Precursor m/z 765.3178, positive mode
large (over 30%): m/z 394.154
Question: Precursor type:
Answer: [2M+Na]+
Question: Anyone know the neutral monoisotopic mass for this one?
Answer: 371.1645
Question: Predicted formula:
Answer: C20H22FN3O3
Question: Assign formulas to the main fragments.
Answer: 394.154 C20H22FN3NaO3+
Question: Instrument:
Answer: Bruker timsTOF Pro 2
Question: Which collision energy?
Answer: 60 eV
Question: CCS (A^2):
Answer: 254.0
